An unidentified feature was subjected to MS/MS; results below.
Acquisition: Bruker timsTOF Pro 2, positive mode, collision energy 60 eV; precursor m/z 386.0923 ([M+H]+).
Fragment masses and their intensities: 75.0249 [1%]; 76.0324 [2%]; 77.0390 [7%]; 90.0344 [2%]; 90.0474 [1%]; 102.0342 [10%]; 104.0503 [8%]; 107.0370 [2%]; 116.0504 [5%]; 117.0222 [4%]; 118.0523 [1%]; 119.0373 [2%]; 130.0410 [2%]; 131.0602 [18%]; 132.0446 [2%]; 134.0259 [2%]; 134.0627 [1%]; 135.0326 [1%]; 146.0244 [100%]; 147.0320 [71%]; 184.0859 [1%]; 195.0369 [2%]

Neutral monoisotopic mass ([M+H]+): 386.0923 - 1.0073 = 385.0850 Da
Mass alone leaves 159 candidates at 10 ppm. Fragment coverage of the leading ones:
C17H12F5N3O2 +0.1 ppm, 100%
C15H9F2N9O2 +0.8 ppm, 100%
C17H15N5O4S +1.4 ppm, 100%
Peak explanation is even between C17H15N5O4S and C17H12F5N3O2. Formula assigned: C17H15N5O4S (+1.4 ppm, RDBE 13).
Fragments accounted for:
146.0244 C8H4NO2+, loss of C9H12N4O2S
116.0504 C8H6N+, loss of C9H10N4O4S
104.0503 C7H6N+, loss of C10H10N4O4S
102.0342 C7H4N+, loss of C10H12N4O4S
77.0390 C6H5+, loss of C11H11N5O4S; phenyl
Suggested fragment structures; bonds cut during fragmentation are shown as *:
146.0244 *Oc1ccc(C#N)cc1OC
104.0503 *c1ccc(C#N)cc1*
102.0342 *c1ccc(C#N)cc1*
77.0390 *c1ccc(*)cc1
What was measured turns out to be COc1cc(C#N)ccc1OCc1nnnn1-c1ccc(S(C)(=O)=O)cc1, i.e. C17H15N5O4S.
